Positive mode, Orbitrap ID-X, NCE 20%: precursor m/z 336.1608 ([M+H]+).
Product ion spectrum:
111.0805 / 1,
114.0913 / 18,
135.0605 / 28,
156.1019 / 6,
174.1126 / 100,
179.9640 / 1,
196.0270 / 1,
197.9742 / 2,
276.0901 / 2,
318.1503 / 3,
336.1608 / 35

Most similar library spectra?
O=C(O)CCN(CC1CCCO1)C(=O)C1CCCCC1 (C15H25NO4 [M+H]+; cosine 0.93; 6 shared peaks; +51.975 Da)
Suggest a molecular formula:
C18H22FNO4
Annotated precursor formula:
C18H23FNO4+
Major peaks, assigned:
318.1503 C18H21FNO3+; 174.1126 C8H16NO3+; 156.1019 C8H14NO2+; 135.0605 C9H8F+; 114.0913 C6H12NO+
Common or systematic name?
3-[1-(5-fluoro-2,3-dihydro-1H-inden-1-yl)-N-[(oxolan-2-yl)methyl]formamido]propanoic acid
Q: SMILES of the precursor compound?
O=C(O)CCN(CC1CCCO1)C(=O)C1CCc2cc(F)ccc21
